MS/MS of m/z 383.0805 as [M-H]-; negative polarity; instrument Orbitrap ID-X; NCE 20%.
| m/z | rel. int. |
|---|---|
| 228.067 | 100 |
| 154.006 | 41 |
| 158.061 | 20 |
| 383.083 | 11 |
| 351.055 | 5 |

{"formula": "C20H17ClN2O4", "smiles": "COC(=O)C(Cc1cc(=O)[nH]c2ccccc12)NC(=O)c1ccc(Cl)cc1", "name": "Rebamipide methyl ester"}
